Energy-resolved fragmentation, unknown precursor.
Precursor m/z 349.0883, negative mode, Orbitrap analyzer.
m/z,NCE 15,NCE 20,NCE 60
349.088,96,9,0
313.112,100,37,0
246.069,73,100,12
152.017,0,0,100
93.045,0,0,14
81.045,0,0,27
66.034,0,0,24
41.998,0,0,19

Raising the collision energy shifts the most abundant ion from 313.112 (C16H17N4OS-) to 152.017 (C7H6NOS-).
ADDUCT: [M+Cl]-
FORMULA: C16H18N4OS
SMILES: O=C(CC(c1ccsc1)n1cccc1)NCCc1cnc[nH]1
